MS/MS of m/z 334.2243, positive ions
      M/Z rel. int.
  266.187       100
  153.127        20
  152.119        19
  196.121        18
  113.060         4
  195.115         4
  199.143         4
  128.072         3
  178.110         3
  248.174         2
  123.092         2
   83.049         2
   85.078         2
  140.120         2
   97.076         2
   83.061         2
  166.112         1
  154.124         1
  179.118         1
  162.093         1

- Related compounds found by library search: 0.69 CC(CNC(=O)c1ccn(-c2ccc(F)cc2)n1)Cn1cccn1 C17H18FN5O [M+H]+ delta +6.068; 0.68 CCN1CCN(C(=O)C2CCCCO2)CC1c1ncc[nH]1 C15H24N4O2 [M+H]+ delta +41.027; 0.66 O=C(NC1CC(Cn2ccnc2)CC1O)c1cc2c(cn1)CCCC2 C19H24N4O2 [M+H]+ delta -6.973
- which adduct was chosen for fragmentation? [M+H]+
- Calculate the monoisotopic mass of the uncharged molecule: 333.2165
- Candidate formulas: C17H27N5O2 (+1.6 ppm), C16H32ClN3O2 (-3.8 ppm), C15H26F3N5 (+9.0 ppm), C12H25F2N9 (-9.2 ppm), C14H28F5N3 (-9.9 ppm); 13 CHNOPSFCl formulas within 10 ppm
- Assigned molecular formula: C17H27N5O2
- Which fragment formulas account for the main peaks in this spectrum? 266.187 C14H24N3O2+; 152.119 C8H14N3+; 113.060 C6H9O2+
- Identify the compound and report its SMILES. O=C(C1OCCC1Cn1ccnc1)N1CCN(C2CCNC2)CC1
- MS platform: Bruker timsTOF Pro 2
- Which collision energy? 40 eV
- CCS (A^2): 170.5
